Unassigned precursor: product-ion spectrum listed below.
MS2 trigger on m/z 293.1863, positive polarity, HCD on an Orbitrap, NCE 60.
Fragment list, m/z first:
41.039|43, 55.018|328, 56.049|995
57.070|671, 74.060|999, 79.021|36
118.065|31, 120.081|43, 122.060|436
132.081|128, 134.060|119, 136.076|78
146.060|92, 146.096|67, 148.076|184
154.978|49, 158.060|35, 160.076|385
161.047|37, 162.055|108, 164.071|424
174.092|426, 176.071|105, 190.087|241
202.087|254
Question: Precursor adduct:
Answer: [M+H]+
Question: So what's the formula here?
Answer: C16H24N2O3
Question: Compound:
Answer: Carteolol
Question: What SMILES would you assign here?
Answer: CC(C)(C)NCC(O)COc1cccc2c1CCC(=O)N2
